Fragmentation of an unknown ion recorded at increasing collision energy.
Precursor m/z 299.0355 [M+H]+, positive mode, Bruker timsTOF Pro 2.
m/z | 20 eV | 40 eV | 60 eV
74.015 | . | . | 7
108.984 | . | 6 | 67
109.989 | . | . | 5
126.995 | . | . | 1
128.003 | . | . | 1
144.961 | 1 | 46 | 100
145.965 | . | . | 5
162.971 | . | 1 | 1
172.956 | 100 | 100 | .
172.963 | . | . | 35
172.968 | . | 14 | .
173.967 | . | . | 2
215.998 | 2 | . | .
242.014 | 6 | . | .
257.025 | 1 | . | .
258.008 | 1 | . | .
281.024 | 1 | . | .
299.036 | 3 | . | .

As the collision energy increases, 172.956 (C7H3Cl2O+) gives way to 144.961 (C6H3Cl2+) as the dominant ion.
{"fragments": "172.956 C7H3Cl2O+, 144.961 C6H3Cl2+, 108.984 C6H2Cl+", "formula": "C13H12Cl2N2O2", "smiles": "CN(C(=O)c1cc(Cl)ccc1Cl)c1c(C)noc1C"}
